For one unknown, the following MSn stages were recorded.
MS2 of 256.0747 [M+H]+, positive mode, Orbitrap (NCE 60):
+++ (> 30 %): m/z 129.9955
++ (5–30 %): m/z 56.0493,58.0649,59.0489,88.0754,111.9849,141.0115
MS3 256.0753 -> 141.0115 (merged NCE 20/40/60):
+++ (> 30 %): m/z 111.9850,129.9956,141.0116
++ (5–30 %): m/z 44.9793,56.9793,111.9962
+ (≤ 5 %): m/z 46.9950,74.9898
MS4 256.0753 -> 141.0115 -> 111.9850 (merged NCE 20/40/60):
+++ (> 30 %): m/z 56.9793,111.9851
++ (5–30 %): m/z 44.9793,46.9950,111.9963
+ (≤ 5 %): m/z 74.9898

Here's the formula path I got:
C10H14N3O3S+ -(C5H9NO2)-> C5H5N2OS+ -(CH3N)-> C4H2NOS+
Question: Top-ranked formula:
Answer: C10H13N3O3S
Question: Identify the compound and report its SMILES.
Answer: COCCN1CN(C(=O)c2cscn2)CC1=O
